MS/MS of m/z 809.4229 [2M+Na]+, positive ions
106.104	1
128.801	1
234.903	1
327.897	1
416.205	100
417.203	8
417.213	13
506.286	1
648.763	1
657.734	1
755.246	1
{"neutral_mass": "393.2165", "formula": "C22H27N5O2", "fragments": "416.205 C22H27N5NaO2+", "instrument": "Bruker timsTOF Pro 2", "collision_energy": "20 eV", "ccs": "287.5"}
